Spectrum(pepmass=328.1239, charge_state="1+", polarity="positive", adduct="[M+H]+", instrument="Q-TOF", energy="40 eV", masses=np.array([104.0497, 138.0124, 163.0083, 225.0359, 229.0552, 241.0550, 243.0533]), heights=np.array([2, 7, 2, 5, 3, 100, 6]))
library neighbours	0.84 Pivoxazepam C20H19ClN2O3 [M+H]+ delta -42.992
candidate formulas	C13H15F6N3 (-1.2 ppm), C16H23ClNO2P (+3.5 ppm), C16H17N5OS (+3.8 ppm), C11H17F4N5S (+7.8 ppm); 50 CHNOPSFCl formulas within 10 ppm
formula	C16H17N5OS
smiles	CON(C)C1CN(c2ncnc3c(-c4ccccc4)nsc23)C1
name	N-methoxy-N-methyl-1-{3-phenyl-[1,2]thiazolo[4,5-d]pyrimidin-7-yl}azetidin-3-amine
